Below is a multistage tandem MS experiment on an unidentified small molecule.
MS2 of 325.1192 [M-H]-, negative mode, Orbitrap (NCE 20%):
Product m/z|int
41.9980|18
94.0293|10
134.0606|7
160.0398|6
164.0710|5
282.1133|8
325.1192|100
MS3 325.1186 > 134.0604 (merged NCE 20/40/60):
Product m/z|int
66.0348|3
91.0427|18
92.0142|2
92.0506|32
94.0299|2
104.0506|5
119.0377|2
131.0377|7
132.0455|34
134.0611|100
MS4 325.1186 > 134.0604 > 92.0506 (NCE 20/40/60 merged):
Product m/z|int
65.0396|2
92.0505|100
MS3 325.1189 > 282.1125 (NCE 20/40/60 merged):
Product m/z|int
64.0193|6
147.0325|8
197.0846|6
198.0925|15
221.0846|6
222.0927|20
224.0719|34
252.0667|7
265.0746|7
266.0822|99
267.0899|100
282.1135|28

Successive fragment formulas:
C18H17N2O4- -(C10H9NO3)-> C8H8NO- -(C2H2O)-> C6H6N-
C18H17N2O4- -(CHNO)-> C17H16NO3-
Q: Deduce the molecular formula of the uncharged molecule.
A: C18H18N2O4
Q: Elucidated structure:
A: COc1cc(=O)n2c(c1C(=O)Nc1ccc(C(C)=O)cc1)CCC2
